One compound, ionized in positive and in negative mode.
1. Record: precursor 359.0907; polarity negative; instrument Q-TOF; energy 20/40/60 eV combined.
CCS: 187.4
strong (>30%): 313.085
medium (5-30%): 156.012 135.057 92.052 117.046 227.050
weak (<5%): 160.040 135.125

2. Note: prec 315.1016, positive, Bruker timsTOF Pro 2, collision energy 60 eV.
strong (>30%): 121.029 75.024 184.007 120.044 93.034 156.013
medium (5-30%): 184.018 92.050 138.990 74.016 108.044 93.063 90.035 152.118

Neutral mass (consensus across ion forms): 314.0925 from 359.0907 as [M+HCOO]-, 314.0943 from 315.1016 as [M+H]+
formula: C13H18N2O5S
fragments: from the [M+HCOO]- precursor, 313.085 C13H17N2O5S-; 227.050 C9H11N2O3S-; 156.012 C6H6NO2S-; 92.052 C6H6N-
smiles: C(=O)(OCC)C(C)CNC(=O)c1ccc(S(N)(=O)=O)cc1
